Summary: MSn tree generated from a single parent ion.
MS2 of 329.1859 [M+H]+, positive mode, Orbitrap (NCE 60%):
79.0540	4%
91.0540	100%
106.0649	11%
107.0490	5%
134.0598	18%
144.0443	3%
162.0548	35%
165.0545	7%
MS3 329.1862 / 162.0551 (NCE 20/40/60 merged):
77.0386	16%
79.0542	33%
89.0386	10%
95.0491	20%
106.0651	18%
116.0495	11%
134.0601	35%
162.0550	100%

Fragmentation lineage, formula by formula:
C19H25N2O3+, minus C10H17NO gives C9H8NO2+
- Neutral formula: C19H24N2O3
- What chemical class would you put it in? Benzoic acids and derivatives
- Annotated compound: labetalol
- Suggested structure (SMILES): CC(CCc1ccccc1)NCC(O)c1ccc(O)c(C(N)=O)c1
